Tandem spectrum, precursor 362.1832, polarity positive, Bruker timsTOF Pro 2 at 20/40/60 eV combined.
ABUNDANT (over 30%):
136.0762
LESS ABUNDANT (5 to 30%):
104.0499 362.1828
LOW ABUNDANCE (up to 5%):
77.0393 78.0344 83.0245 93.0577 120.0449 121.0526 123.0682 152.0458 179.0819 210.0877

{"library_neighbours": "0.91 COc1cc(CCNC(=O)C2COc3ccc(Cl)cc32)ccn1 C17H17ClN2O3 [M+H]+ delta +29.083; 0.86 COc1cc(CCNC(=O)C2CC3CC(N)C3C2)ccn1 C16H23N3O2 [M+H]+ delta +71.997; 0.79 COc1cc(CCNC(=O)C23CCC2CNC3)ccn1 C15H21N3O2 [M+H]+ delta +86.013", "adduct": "[M+H]+", "neutral_mass": "361.1750", "formula": "C17H23N5O4", "fragments": "179.0819 C9H11N2O2+, 136.0762 C8H10NO+, 121.0526 C5H5N4+, 104.0499 C7H6N+, 77.0393 C6H5+", "smiles": "COc1cc(CCNC(=O)N2CC(C)OC(c3nc(C)no3)C2)ccn1"}
